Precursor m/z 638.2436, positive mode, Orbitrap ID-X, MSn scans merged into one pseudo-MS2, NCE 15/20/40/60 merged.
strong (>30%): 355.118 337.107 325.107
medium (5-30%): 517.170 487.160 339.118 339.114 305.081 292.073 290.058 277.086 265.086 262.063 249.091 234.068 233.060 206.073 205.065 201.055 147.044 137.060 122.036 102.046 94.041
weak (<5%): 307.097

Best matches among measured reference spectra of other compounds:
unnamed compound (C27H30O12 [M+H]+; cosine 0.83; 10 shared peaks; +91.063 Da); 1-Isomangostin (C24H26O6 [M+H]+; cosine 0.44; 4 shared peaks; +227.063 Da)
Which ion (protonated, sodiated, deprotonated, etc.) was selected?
[M+NH4]+
Neutral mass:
620.2105
Possible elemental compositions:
C35H38ClO6P (+0.5 ppm), C25H36F4O13 (+0.9 ppm), C30H36O14 (-1.2 ppm); 453 CHNOPSFCl formulas within 5 ppm
Formula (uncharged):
C30H36O14
Assigned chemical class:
Phenylpropanoids and polyketides > 2-arylbenzofuran flavonoids
Can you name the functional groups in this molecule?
carboxylic acid, ester, phenol, alcohol, methoxy, glycoside, benzene ring
Molecular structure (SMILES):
COc1cc(C2Oc3c(OC)cc(C=CC(=O)OCC4OC(OC(C)(C)C(=O)O)C(O)C(O)C4O)cc3C2CO)ccc1O
